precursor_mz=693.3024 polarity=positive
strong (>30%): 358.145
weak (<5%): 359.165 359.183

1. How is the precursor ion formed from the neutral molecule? [2M+Na]+
2. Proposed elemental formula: C16H19F2N5O
3. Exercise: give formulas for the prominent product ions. 358.145 C16H19F2N5NaO+
4. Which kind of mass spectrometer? Bruker timsTOF Pro 2
5. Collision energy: 20/40/60 eV combined
6. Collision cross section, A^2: 248.2
